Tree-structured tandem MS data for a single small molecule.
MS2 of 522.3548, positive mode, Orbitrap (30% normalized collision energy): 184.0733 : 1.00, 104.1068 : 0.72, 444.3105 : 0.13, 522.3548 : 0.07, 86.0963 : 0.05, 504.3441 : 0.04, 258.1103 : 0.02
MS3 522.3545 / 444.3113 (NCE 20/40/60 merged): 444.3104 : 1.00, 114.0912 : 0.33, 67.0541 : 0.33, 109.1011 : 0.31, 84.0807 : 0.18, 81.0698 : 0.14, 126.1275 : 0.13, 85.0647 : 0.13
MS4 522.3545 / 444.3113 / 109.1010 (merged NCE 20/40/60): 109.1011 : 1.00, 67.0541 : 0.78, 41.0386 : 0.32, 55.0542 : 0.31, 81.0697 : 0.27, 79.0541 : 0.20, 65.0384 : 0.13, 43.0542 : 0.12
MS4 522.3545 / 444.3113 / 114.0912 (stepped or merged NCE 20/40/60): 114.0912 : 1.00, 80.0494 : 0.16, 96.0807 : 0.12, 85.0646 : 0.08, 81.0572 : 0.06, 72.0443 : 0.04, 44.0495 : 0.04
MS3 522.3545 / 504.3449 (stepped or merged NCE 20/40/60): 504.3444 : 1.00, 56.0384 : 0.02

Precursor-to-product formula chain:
C26H53NO7P+, minus H2O gives C26H51NO6P+
Precursor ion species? [M]+
Provide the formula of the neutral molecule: C26H53NO7P+
Which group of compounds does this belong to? Lipids and lipid-like molecules > Glycerophospholipids
Give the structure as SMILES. O=P(O)(OCC[N+](C)(C)C)OCC(O)COC(=O)CCCCCCCC=CCCCCCCCC
Name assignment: 1-Oleoylglycerophosphocholine
